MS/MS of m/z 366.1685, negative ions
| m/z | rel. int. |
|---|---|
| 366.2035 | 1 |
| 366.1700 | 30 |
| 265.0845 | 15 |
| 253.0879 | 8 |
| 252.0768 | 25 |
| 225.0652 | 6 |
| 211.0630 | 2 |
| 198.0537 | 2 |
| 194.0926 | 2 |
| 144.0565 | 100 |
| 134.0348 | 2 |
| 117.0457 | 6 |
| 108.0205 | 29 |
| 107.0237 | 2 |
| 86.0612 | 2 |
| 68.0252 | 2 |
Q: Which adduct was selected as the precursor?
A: [M-H]-
Q: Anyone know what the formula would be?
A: C18H21N7O2
Q: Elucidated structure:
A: O=C(Nc1cnn(CCN2CCOCC2)c1)c1ccc(-n2cnnc2)cc1
Q: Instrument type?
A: Bruker timsTOF Pro 2
Q: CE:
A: 40 eV
Q: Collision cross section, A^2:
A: 202.0
